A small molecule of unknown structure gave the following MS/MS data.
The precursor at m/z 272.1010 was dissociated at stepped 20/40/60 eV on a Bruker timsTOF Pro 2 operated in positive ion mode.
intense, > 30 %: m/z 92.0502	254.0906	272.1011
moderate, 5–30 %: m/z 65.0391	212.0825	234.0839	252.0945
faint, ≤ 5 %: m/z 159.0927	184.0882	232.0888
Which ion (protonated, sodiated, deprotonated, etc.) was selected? [M+H]+. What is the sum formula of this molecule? C12H12F3N3O. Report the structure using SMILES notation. C(O)Cc1cn(Cc2ccccn2)nc1C(F)(F)F.
